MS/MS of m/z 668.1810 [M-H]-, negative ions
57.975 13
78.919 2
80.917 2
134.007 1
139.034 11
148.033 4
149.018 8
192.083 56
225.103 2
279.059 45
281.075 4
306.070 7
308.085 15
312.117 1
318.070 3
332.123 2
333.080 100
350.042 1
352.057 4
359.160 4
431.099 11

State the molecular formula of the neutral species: C35H32FN5O4S2
Which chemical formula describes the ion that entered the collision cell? C35H31FN5O4S2-
What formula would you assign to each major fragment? 192.083 C11H11FNO-, 149.018 C7H5N2S-, 139.034 C6H7N2S-
What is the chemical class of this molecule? Tetrahydroisoquinolines
What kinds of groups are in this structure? carboxylic acid; amide; tertiary amine; benzene ring; thiazole; aryl fluoride; alkyne
Which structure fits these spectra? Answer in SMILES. CN(C)CC#Cc1ccc(OCCCc2sc(N3CCc4cccc(C(=O)Nc5nc6ccccc6s5)c4C3)nc2C(=O)O)c(F)c1
Instrument: Orbitrap ID-X
Collision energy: NCE 30
